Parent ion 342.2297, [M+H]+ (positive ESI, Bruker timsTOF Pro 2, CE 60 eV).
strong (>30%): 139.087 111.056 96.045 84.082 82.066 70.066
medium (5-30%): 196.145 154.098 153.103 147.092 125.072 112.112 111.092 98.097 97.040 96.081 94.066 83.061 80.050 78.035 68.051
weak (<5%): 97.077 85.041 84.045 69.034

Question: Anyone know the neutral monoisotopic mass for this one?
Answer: 341.2216
Question: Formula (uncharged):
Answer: C19H27N5O
Question: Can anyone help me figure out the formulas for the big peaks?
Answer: 139.087 C7H11N2O+, 111.056 C5H7N2O+, 70.066 C4H8N+
Question: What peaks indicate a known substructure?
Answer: 84.082 = tetrahydropyridinium (piperidine type)
Question: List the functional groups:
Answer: tertiary amine; urea; benzene ring; piperidine; imidazole
Question: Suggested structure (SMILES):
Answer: CC(C)N1C(=O)NC2CN(CCc3nc4ccccc4n3C)CCC21
